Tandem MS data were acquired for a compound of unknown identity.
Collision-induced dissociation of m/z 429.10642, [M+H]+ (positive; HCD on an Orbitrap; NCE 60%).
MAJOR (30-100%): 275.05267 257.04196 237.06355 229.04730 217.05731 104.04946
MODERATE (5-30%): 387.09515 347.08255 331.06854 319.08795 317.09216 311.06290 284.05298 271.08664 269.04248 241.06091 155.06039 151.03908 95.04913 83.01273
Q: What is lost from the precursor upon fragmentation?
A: C2H2O (ketene) to 387.09515
Q: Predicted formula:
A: C22H15F3N2O4
Q: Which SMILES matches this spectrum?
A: CC(=O)Oc1ccc2c(=O)c(-c3cnn(-c4ccccc4)c3)c(C(F)(F)F)oc2c1C
Q: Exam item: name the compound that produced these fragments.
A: 8-methyl-4-oxo-3-(1-phenyl-1H-pyrazol-4-yl)-2-(trifluoromethyl)-4H-chromen-7-yl acetate
